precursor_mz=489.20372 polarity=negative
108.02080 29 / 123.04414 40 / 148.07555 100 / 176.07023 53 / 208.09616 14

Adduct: [M+HCOO]-. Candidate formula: C27H28N2O4. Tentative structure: CCN(C(=O)COc1ccccc1OC)C(c1ccc(OC)cc1)c1c[nH]c2ccccc12. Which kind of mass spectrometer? Orbitrap ID-X. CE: NCE 20/30/60 merged.
